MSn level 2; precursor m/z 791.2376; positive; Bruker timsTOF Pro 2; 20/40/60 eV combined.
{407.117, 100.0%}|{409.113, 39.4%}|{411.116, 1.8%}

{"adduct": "[2M+Na]+", "formula": "C18H22ClFN2O4"}
